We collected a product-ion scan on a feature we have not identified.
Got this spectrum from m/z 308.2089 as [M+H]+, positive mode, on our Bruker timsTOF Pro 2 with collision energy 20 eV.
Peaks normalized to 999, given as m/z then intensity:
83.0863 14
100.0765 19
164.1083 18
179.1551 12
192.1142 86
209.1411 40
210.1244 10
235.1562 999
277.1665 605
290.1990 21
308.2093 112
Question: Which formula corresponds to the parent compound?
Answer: C15H25N5O2
Question: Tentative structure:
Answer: CNC(=O)CC(C)NC(=O)c1nnn(CC2CCCC2)c1C
